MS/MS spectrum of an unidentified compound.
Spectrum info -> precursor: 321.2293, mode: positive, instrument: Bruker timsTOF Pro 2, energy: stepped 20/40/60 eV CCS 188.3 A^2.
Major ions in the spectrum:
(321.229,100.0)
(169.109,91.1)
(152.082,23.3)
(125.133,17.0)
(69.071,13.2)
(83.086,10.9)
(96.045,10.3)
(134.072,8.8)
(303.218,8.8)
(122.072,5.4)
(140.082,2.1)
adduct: [M+H]+
neutral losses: H2O (water) to 303.218
formula: C17H28N4O2
groups: amide
smiles: CC1CC(C(=O)NCc2nnc(C3CCCO3)[nH]2)CC(C)(C)C1
name: 3,3,5-trimethyl-N-{[5-(oxolan-2-yl)-4H-1,2,4-triazol-3-yl]methyl}cyclohexane-1-carboxamide
